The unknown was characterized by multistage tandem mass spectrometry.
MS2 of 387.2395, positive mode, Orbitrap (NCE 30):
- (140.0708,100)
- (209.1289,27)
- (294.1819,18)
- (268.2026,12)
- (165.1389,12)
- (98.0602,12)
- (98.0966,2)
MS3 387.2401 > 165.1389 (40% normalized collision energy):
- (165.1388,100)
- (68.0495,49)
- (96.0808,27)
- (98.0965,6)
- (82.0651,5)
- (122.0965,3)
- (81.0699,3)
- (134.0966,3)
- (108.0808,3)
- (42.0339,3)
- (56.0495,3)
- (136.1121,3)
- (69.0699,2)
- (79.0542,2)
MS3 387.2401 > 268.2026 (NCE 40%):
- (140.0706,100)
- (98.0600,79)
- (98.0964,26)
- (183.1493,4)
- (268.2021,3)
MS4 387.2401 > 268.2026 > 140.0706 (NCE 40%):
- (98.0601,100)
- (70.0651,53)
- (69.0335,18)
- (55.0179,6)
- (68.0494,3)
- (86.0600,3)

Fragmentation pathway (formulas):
C21H31N4O3+ -(C11H14N2O3)-> C10H17N2+
C21H31N4O3+ -(C7H5NO)-> C14H26N3O2+ -(C7H16N2)-> C7H10NO2+
1. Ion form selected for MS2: [M+H]+
2. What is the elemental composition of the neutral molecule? C21H30N4O3
3. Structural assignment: CN(CC1CCN(C(=O)Nc2ccccc2)CC1)C(=O)CCN1CCCC1=O
